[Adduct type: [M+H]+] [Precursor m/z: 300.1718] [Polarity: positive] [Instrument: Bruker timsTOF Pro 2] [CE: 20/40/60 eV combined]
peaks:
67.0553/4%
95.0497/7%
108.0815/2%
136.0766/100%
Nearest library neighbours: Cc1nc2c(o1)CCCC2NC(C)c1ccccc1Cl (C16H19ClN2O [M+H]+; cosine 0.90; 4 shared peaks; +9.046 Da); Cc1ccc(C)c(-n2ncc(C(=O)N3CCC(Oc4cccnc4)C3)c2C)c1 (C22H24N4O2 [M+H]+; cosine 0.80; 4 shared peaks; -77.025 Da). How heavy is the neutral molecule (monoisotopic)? 299.1634. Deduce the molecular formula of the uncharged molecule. C17H21N3O2. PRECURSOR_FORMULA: C17H22N3O2+. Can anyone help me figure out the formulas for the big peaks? 136.0766 C8H10NO+, 95.0497 C6H7O+, 67.0553 C5H7+. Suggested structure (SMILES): Cc1nc2c(o1)CCCC2NCc1ccc(CC(N)=O)cc1.
